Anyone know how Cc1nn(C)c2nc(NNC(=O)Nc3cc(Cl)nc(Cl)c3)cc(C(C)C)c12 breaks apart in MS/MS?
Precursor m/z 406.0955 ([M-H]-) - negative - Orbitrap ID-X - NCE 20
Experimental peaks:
- above 30% of base peak: 218.1408 [C11H16N5-] 244.1199 [C12H14N5O-]
- 5-30%: 160.9680 [C5H3Cl2N2-] 406.0946 [C17H18Cl2N7O-]
